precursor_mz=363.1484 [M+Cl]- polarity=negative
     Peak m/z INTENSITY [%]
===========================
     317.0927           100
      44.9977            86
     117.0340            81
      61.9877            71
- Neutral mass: 328.1787
- Based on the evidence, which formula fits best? C19H24N2O3
- Annotate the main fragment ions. 117.0340 C8H5O-
- Structure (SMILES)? c12cc(NC(=O)C(CC(C)C)n3cccc3)ccc1OCCCO2
- Instrument: Orbitrap ID-X
- Which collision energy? NCE 15/20/60 merged
